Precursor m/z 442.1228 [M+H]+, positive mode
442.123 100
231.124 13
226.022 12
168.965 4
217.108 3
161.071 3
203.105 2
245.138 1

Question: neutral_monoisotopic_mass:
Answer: 441.1164
Question: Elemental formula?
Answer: C21H24BrN5O
Question: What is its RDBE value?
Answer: 12
Question: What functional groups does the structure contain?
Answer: tertiary amine; benzene ring; pyridine; aryl bromide
Question: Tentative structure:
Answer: CCc1noc(-c2cccnc2N2CCCN(Cc3ccc(Br)cc3)CC2)n1
Question: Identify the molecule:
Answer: 1-[(4-BROMOPHENYL)METHYL]-4-[3-(3-ETHYL-1,2,4-OXADIAZOL-5-YL)PYRIDIN-2-YL]-1,4-DIAZEPANE
Question: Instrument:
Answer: Orbitrap ID-X
Question: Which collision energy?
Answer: NCE 20
